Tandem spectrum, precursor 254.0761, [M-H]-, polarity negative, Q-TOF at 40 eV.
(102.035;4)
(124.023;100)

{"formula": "C14H13N3S", "fragments": "124.023 C6H6NS-; 102.035 C7H4N-", "rdbe": "10", "smiles": "N#Cc1ccc(NCc2cnc(C3CC3)s2)cc1"}
